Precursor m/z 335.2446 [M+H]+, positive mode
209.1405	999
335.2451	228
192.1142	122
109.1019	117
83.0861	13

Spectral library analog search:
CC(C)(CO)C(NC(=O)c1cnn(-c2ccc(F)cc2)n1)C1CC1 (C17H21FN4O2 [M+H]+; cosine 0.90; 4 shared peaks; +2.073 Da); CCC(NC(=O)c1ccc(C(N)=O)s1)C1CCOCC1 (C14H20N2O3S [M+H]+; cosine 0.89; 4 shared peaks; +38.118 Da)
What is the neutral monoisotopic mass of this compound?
334.2369
Based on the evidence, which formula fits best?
C18H30N4O2
Give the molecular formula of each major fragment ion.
209.1405 C10H17N4O+, 192.1142 C10H14N3O+, 109.1019 C8H13+
Assigned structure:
C1CCC(Cn2nnc(C(=O)NC(C3CC3)C(C)(C)CO)c2C)C1
MS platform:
Bruker timsTOF Pro 2
CE:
20 eV
CCS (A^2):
189.3
